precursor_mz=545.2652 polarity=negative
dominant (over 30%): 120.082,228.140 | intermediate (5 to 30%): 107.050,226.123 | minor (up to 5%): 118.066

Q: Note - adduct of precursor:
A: [2M-H]-
Q: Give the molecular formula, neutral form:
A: C16H19NO3
Q: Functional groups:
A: carboxylic acid; amide; benzene ring
Q: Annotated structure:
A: CC(C(=O)O)c1cccc(NC(=O)CC2C=CCC2)c1
Q: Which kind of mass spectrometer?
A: Bruker timsTOF Pro 2
Q: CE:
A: 60 eV
Q: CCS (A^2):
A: 227.9
